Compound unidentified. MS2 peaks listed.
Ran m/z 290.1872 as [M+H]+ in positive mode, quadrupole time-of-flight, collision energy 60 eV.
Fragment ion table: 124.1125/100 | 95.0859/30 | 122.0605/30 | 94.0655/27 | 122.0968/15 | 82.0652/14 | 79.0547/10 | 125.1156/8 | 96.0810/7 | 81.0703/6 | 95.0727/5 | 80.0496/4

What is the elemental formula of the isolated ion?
C16H24N3O2+
Precursor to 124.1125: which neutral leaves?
C8H10N2O2
Molecular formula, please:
C16H23N3O2
What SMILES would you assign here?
c1[nH]c(=O)c(CNC(=O)C23CCCCC2NCC3)cc1C
